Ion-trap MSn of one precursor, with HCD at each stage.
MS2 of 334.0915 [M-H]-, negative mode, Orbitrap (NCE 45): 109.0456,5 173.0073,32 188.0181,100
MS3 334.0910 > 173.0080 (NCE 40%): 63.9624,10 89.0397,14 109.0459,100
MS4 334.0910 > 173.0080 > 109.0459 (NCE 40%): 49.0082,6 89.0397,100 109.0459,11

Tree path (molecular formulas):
C17H17FNO3S- -(C10H11NO)-> C7H6FO2S- -(O2S)-> C7H6F-
Q: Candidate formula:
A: C17H18FNO3S
Q: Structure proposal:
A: Cc1cc(F)ccc1S(=O)(=O)NCC1(O)Cc2ccccc2C1
